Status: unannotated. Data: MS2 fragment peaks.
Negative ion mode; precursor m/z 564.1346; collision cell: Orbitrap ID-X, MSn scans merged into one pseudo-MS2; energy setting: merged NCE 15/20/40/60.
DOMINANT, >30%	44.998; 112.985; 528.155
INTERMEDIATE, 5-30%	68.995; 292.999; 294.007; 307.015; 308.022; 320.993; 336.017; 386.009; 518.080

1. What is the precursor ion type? [M+Cl]-
2. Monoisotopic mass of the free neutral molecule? 529.1647
3. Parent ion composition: C26H29Cl3N5O3-
4. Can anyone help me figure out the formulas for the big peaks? 528.155 C26H28Cl2N5O3-, 336.017 C17H7ClN3O3-
5. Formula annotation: C26H29Cl2N5O3
6. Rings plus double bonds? 14
7. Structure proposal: COc1cc(Nc2c(C#N)cnc3cc(OCCCN4CCN(C)CC4)c(OC)cc23)c(Cl)cc1Cl
8. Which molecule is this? Bosutinib
